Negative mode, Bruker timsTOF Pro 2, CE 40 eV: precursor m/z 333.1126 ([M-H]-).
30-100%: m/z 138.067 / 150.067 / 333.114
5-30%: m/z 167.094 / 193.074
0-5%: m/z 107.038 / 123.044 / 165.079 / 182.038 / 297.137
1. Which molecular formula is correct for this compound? C16H19ClN4O2
2. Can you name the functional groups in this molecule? amide, benzene ring, piperidine, aryl chloride
3. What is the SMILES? Cc1cc(Cl)c(C(=O)N2CCC(c3nc(=O)[nH][nH]3)CC2)cc1C
